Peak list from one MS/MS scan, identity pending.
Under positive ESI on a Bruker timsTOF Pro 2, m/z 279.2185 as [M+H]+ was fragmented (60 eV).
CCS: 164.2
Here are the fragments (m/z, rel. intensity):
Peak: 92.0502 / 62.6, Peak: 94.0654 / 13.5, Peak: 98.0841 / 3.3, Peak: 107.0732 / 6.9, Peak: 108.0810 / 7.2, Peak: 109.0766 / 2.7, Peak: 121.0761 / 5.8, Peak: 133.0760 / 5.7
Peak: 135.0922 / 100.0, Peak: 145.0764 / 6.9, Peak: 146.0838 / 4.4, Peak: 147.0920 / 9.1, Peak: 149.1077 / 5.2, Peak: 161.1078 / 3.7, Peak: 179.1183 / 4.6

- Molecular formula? C15H26N4O
- Predicted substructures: alcohol; tertiary amine; aniline nitrogen; pyridine; piperazine
- Any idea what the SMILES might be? Cc1ccnc(N(C)CC(O)CN2CCN(C)CC2)c1
